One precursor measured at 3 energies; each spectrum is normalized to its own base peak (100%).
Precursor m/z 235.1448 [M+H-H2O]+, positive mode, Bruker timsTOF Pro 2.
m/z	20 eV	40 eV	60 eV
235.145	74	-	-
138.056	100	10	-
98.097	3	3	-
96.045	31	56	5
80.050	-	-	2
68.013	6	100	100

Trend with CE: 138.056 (C7H8NO2+) dominant early, 68.013 (C3H2NO+) dominant late.
1. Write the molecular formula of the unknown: C13H20N2O3
2. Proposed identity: 3-ethyl-N-{[1-(hydroxymethyl)cyclopropyl]methyl}-N,5-dimethyl-1,2-oxazole-4-carboxamide
3. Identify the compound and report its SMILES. CCc1noc(C)c1C(=O)N(C)CC1(CO)CC1
